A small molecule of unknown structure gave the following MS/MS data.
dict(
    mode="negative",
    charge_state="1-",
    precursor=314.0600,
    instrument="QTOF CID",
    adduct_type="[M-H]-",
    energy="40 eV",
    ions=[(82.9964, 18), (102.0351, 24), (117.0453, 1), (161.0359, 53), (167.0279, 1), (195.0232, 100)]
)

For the [M-H]- case the neutral comes to 314.0600 + 1.0073 = 315.0673 Da.
Candidate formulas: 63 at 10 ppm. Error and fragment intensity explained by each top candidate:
C10H14ClN7OS +1.2 ppm, 100%
C15H13N3O3S -1.5 ppm, 100%
C12H11F2N3O5 +1.9 ppm, 100%
C10H8F3N7O2 -6.0 ppm, 100%
While C15H13N3O3S and C12H11F2N3O5 explain an equal share of the peaks, the assignment goes to C15H13N3O3S (-1.5 ppm, RDBE 11).
Going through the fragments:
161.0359 C8H5N2O2-, loss of C7H7NOS
82.9964 C4H3S-, loss of C11H9N3O3
Substructure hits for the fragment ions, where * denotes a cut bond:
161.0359 *n1c(-c2ccccc2)noc1=O
82.9964 *c1cccs1
Pretty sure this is 2-(5-oxo-3-phenyl-4,5-dihydro-1,2,4-oxadiazol-4-yl)-N-[(thiophen-2-yl)methyl]acetamide, C15H13N3O3S, SMILES O=C(Cn1c(-c2ccccc2)noc1=O)NCc1cccs1.
